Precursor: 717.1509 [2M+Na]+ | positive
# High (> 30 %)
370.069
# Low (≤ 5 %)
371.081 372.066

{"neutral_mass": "347.0803", "formula": "C15H16F3NO3S", "instrument": "Bruker timsTOF Pro 2", "collision_energy": "20 eV", "ccs": "244.8"}
